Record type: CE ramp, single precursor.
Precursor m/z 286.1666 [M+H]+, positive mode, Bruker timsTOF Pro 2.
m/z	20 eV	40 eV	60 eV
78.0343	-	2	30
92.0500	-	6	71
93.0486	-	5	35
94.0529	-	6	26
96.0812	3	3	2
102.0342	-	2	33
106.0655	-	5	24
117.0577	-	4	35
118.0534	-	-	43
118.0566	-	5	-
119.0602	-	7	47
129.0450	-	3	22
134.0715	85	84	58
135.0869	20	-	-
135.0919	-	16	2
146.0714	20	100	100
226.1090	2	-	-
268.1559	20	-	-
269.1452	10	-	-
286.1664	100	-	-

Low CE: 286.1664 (C15H20N5O+) most intense. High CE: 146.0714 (C8H8N3+) most intense.
FORMULA	C15H19N5O
NAME	rac-1-[(1R,5S)-1-amino-3-azabicyclo[3.2.0]heptan-3-yl]-2-{3-methyl-1H-pyrazolo[3,4-b]pyridin-1-yl}ethan-1-one
SMILES	Cc1nn(CC(=O)N2CC3CCC3(N)C2)c2ncccc12
